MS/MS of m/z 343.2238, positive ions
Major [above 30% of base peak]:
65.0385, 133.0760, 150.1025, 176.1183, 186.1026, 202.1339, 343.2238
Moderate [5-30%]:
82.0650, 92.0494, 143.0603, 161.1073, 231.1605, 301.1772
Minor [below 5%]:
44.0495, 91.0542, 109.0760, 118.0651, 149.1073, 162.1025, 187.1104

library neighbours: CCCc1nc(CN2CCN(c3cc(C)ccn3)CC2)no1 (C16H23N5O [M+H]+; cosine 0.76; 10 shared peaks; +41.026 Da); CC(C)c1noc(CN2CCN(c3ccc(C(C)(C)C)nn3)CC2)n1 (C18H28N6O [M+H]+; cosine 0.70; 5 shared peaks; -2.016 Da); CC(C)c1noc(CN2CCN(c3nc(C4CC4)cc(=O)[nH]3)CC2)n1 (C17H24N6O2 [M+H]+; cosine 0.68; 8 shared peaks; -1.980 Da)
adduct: [M+H]+
candidate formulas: C14H31FN2O6 (-0.3 ppm), C18H34N2S2 (+0.5 ppm), C18H26N6O (-0.8 ppm); 12 CHNOPSFCl formulas within 5 ppm
formula: C18H26N6O
rdbe: 9
groups: tertiary amine; piperazine; pyrimidine
smiles: Cc1nc2c(c(N3CCN(Cc4nc(C(C)C)no4)CC3)n1)CCC2
instrument: Orbitrap ID-X, MSn scans merged into one pseudo-MS2
collision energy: merged NCE 20/40/45/60
